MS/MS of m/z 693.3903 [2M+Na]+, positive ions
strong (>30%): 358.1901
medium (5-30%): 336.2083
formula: C21H25N3O
fragments: 358.1901 C21H25N3NaO+
instrument: Bruker timsTOF Pro 2
collision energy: 20 eV
ccs: 257.8
